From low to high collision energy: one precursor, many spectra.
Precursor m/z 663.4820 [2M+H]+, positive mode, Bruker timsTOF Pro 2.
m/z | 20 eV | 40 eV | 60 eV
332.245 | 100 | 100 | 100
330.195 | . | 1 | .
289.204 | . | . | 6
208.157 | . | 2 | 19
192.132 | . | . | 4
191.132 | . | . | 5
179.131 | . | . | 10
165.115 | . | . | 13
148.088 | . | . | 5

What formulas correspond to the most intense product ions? 332.245 C18H30N5O+; 208.157 C10H18N5+; 165.115 C8H13N4+. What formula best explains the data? C18H29N5O. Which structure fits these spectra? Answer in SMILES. Cc1nnc(C2CN(C)CC23CN(C(=O)CC2CC(C)(C)C2)C3)[nH]1.
